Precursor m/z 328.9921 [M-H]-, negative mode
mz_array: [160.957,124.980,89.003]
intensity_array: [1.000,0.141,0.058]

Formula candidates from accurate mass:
C13H12Cl2N2O2S (-0.8 ppm), C7H13ClF2O8S (+1.8 ppm), C21H8Cl2 (-2.8 ppm), C8H15Cl2F3N2S2 (-3.6 ppm), C7H7F5O9 (-5.0 ppm); 56 CHNOPSFCl formulas within 5 ppm
What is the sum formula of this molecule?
C13H12Cl2N2O2S
Top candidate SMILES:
O=C(CCCOc1ccc(Cl)cc1Cl)Nc1nccs1
MS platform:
Orbitrap ID-X, MSn scans merged into one pseudo-MS2
Which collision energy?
NCE 15/20/40/60 merged
